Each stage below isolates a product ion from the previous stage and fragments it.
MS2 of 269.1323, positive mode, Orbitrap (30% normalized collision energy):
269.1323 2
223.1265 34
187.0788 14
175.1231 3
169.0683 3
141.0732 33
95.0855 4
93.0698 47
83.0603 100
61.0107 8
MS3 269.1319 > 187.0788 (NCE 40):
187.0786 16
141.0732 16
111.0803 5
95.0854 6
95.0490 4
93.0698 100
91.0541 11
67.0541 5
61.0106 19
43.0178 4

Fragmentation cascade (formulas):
C13H21N2O2S+ -(C4H6N2)-> C9H15O2S+
Ion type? [M+H]+
Which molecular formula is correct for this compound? C13H20N2O2S
Compound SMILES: CSCC1CCC(C(=O)O)(n2cc(C)cn2)CC1
Which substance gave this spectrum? 1-(4-methyl-1H-pyrazol-1-yl)-4-[(methylsulfanyl)methyl]cyclohexane-1-carboxylic acid
